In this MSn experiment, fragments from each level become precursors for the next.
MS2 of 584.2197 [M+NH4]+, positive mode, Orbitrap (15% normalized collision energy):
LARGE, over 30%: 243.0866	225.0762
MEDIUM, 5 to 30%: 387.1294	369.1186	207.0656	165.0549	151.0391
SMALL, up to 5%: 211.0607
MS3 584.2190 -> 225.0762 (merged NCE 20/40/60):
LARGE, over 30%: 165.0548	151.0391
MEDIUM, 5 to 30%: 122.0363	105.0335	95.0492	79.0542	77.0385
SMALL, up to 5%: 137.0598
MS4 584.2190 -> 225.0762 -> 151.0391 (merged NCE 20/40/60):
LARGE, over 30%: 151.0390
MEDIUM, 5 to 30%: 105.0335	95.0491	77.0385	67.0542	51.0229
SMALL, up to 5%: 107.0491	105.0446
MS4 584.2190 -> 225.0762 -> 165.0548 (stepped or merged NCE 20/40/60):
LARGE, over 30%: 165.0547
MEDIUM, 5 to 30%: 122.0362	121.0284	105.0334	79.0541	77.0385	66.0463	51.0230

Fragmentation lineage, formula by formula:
C23H38NO16+ -(C12H25NO11)-> C11H13O5+ -(C3H6O2)-> C8H7O3+
C23H38NO16+ -(C12H25NO11)-> C11H13O5+ -(C2H4O2)-> C9H9O3+
Question: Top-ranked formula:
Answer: C23H34O16
Question: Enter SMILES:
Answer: CC=C1C(OC2OC(CO)C(O)C(O)C2O)OC=C(C(=O)OC)C1CC(=O)OC1OC(CO)C(O)C(O)C1O
Question: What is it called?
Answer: Methyl glucooleoside
